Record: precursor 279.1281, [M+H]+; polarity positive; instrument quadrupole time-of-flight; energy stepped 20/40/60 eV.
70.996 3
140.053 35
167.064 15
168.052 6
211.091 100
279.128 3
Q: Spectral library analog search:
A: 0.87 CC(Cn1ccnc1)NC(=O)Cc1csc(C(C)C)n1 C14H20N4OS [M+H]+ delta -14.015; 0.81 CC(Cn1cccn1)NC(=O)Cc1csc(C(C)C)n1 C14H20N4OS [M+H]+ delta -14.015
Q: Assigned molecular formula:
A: C13H18N4OS
Q: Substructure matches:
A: amide, imidazole, thiazole
Q: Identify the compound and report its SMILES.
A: CC(C)c1nc(CC(=O)NCCn2ccnc2)cs1
Q: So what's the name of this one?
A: N-[2-(1H-imidazol-1-yl)ethyl]-2-[2-(propan-2-yl)-1,3-thiazol-4-yl]acetamide
